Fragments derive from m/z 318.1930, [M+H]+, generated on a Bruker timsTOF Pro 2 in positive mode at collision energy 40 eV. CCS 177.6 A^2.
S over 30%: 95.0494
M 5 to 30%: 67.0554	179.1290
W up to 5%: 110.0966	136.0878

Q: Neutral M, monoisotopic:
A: 317.1852
Q: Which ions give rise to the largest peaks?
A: 179.1290 C9H15N4+, 110.0966 C7H12N+, 95.0494 C6H7O+, 67.0554 C5H7+
Q: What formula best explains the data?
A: C16H23N5O2
Q: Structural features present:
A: amide; tertiary amine; piperidine; furan
Q: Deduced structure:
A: CC(NC(=O)CN1CCCC(Cn2cncn2)C1)c1ccco1
